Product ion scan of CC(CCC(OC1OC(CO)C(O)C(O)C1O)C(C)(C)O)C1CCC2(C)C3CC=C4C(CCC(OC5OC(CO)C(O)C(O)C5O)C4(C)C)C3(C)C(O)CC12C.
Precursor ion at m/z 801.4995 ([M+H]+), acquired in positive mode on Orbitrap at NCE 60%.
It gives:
   mass/charge      abundance
        81.070             61
        85.028             54
        93.070             51
        95.085            100
       105.070             55
       107.085             77
       109.101             66
       119.085             92
       121.101             82
       133.101             61
       135.117             66
       147.117             57
